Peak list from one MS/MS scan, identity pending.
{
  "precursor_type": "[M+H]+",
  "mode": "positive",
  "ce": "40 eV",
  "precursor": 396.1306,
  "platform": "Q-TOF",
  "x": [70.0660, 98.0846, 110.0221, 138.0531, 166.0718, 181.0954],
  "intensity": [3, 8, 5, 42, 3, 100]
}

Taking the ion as [M+H]+, the neutral mass is 396.1306 - 1.0073 = 395.1233 Da.
We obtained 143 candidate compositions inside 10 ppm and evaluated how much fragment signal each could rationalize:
C15H13F4N9 +0.8 ppm, 100%
C19H17N5O5 +0.9 ppm, 100%
C16H21ClF3N3O3 +2.5 ppm, 100%
Both C16H21ClF3N3O3 and C15H13F4N9 account for the product ions equally. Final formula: C16H21ClF3N3O3 (+2.5 ppm, RDBE 6).
MS2 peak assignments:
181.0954 C7H12F3N2+, loss of C9H10ClNO3
138.0531 C5H7F3N+, loss of C11H15ClN2O3
110.0221 C3H3F3N+, loss of C13H19ClN2O3
98.0846 C5H10N2+, loss of C11H12ClF3NO3
Bond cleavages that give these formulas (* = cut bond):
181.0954 *CN1CCN(CC(F)(F)F)CC1
The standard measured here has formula C16H21ClF3N3O3 and structure COc1cc(NC(=O)CN2CCN(CC(F)(F)F)CC2)c(OC)cc1Cl.
